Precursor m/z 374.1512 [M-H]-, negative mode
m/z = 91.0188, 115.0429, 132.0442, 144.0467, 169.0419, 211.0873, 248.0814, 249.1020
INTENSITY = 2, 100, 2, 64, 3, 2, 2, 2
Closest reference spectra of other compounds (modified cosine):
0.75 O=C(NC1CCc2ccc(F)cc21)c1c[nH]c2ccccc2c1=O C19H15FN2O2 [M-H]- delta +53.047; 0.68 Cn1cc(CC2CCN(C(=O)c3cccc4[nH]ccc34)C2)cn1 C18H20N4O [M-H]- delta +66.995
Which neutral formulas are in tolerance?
C22H21N3O3 (+0.5 ppm), C12H30N3O6PS (-2.2 ppm), C17H21F4N3O2 (+4.0 ppm), C13H28Cl2FN5O2 (-5.2 ppm); 83 CHNOPSFCl formulas within 10 ppm
Which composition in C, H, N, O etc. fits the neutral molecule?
C22H21N3O3
Parent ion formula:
C22H20N3O3-
Fragmentation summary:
144.0467 C9H6NO-; 115.0429 C8H5N-
Single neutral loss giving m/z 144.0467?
C13H14N2O2
Enter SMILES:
Cc1cccc(NC(=O)c2ccc(-c3cnco3)cc2)c1C(=O)N1CCCC1
Instrument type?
Bruker timsTOF Pro 2
CE:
60 eV
Collision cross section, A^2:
194.1
